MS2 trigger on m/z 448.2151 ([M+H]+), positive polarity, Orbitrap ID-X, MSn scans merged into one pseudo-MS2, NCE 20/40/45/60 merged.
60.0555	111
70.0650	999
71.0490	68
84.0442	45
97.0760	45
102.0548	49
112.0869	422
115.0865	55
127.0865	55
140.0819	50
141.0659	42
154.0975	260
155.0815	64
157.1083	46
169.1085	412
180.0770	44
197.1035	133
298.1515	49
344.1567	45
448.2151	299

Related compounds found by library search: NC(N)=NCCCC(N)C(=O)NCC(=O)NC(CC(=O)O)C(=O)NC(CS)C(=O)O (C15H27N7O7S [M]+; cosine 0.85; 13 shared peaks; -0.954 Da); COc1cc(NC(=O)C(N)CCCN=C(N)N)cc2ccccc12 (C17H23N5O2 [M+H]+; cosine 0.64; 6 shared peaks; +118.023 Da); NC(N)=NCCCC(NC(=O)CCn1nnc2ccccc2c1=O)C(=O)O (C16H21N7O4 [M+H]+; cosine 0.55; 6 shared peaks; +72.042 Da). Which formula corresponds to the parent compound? C16H29N7O8. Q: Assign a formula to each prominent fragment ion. 197.1035 C8H13N4O2+; 169.1085 C7H13N4O+; 154.0975 C7H12N3O+; 112.0869 C5H10N3+; 70.0650 C4H8N+. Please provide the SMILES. NC(N)=NCCCC(N)C(=O)NCC(=O)NC(CCC(=O)O)C(=O)NC(CO)C(=O)O. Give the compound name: Arg-gly-glu-ser.
